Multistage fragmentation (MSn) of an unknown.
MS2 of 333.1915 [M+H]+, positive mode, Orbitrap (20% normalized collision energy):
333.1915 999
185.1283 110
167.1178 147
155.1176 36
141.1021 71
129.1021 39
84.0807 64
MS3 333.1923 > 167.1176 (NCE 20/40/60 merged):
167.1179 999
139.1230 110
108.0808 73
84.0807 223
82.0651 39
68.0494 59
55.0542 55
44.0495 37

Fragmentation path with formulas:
C17H25N4O3+ -(C8H10N2O2)-> C9H15N2O+
Formula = C17H24N4O3
Smiles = N1(C2CCCN(C)C2=O)CC(NC(=O)c2cncc(OC)c2C)C1
